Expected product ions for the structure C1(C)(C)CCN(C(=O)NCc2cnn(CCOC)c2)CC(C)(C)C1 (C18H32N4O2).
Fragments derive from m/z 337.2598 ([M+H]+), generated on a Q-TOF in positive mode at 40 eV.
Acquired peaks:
81.0452 = 99 (C4H5N2+), 83.0493 = 71 (C5H7O+), 95.0607 = 308 (C5H7N2+), 97.0652 = 34 (C6H9O+), 100.0766 = 38 (C5H10NO+), 107.0609 = 74 (C6H7N2+), 112.0762 = 129 (C6H10NO+), 126.0921 = 96 (C7H12NO+), 126.1279 = 61 (C8H16N+), 127.0872 = 999 (C6H11N2O+), 139.0872 = 900 (C7H11N2O+), 140.1075 = 37 (C8H14NO+), 150.0671 = 237 (C7H8N3O+), 154.1597 = 74 (C10H20N+), 182.0928 = 529 (C8H12N3O2+), 182.1544 = 359 (C11H20NO+)
